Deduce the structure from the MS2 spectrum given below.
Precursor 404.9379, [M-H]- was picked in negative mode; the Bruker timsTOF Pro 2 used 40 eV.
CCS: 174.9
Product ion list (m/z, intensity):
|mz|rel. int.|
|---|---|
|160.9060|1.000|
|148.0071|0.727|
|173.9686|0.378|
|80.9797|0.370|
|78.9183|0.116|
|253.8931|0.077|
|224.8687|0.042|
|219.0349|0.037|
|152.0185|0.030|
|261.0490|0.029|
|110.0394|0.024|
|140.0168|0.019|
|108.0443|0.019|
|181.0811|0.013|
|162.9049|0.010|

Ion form [M-H]-; neutral M computed as 404.9379 + 1.0073 = 405.9452.
Elemental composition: C13H12BrFN2O3S2, -1.2 ppm, RDBE 8.
Identify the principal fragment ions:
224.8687 C4H2BrO2S2-, loss of C9H9FN2O
173.9686 C5H4NO2S2-, loss of C8H7BrFNO
160.9060 C4H2BrS-, loss of C9H9FN2O3S
80.9797 C4HS-, loss of C9H10BrFN2O3S
78.9183 Br-, loss of C13H11FN2O3S2; bromide
Pieces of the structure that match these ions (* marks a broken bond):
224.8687 *S(=O)(=O)c1ccc(Br)s1
173.9686 *c1ccc(S(=O)(=O)N(*)C)s1
160.9060 *c1ccc(Br)s1
80.9797 *c1ccc(*)s1
Structure: N(C(=O)CN(C)S(=O)(=O)c1ccc(Br)s1)c1cccc(F)c1 (C13H12BrFN2O3S2).
